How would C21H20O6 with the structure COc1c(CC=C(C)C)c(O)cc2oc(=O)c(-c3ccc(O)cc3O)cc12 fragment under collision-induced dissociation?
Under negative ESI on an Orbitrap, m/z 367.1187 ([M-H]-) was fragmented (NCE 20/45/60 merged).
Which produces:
Weak (below 5%): [337.070,269.045,267.029,265.050,256.037,253.050,203.071,148.016]
Medium (5-30%): [297.039,284.032,281.044,201.019]
Strong (above 30% of base peak): [367.117,309.039]
